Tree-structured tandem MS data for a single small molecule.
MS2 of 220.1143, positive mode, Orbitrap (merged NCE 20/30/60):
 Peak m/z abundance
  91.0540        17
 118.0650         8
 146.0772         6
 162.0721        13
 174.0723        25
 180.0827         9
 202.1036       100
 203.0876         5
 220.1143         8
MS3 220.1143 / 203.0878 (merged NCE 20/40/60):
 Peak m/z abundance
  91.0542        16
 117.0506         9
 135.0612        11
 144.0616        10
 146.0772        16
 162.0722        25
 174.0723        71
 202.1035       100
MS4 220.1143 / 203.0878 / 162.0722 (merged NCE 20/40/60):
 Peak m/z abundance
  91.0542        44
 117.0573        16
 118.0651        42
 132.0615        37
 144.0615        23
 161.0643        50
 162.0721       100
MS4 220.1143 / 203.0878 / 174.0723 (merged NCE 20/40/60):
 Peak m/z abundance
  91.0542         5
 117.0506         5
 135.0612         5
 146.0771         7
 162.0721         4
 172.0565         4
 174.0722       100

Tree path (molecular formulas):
C11H15BNO3+, minus H3N gives C11H12BO3+
Which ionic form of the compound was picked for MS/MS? [M+H-H2O]+. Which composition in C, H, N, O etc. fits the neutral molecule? C11H16BNO4. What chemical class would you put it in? Phenol ethers. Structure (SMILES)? NCC1OB(O)c2c(OCCCO)cccc21. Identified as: Epetraborole.
